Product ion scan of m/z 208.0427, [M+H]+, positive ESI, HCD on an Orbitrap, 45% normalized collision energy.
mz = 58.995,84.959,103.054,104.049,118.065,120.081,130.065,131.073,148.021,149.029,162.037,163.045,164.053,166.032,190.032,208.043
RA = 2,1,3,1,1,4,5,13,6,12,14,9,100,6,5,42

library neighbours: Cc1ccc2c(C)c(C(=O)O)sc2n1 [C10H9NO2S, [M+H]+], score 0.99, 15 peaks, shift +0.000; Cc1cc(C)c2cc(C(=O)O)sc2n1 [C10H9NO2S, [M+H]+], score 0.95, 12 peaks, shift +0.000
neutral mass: 207.0354
formula: C10H9NO2S
fragments: 164.053 C9H10NS+; 162.037 C9H8NS+; 149.029 C8H7NS+
neutral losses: CO2 (carbon dioxide) to 164.053, CH2O2 (formic acid (or H2O + CO)) to 162.037
smiles: Cc1ccnc2sc(C(=O)O)c(C)c12
